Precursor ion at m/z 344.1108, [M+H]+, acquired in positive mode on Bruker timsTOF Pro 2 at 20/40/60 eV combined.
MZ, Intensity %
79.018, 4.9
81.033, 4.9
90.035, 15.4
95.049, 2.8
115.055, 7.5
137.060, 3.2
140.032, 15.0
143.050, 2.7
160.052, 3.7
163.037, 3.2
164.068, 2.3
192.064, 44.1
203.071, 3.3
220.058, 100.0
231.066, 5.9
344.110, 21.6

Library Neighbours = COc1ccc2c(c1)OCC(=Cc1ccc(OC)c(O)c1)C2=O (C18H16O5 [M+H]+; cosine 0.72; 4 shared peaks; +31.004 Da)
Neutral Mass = 343.1031
Formula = C16H16F3NO4
Groups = amide, methoxy, benzene ring, furan, trifluoromethyl
Smiles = COc1ccccc1OCc1ccc(C(=O)N(C)CC(F)(F)F)o1
